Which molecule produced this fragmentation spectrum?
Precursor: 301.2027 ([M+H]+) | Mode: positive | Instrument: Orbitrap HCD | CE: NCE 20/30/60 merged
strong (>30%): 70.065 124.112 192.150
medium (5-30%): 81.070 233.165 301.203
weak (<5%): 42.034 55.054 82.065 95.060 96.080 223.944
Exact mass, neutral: 300.1950. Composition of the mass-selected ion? C17H25N4O+. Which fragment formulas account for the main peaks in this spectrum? 233.165 C14H21N2O+; 192.150 C11H18N3+; 124.112 C8H14N+; 95.060 C5H7N2+; 81.070 C6H9+; 70.065 C4H8N+; 42.034 C2H4N+. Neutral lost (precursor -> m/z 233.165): C3H4N2. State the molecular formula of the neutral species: C17H24N4O. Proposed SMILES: Cc1cccc(OCC2CCCN(CCn3cccn3)C2)n1.
